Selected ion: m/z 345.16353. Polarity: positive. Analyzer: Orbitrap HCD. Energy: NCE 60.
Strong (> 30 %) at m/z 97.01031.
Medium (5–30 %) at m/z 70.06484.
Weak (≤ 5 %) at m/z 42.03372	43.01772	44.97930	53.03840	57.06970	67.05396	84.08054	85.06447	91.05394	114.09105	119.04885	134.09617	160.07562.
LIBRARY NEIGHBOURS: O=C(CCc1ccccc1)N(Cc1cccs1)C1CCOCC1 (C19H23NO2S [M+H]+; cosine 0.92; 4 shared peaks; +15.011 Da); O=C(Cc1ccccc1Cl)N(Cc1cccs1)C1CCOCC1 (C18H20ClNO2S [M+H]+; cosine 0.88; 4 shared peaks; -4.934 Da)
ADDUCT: [M+H]+
FORMULA: C19H24N2O2S
FRAGMENTS: 119.04885 C8H7O+; 97.01031 C5H5S+; 70.06484 C4H8N+
SMILES: Cc1ccc(NC(=O)N(Cc2cccs2)C2CCOCC2)cc1C
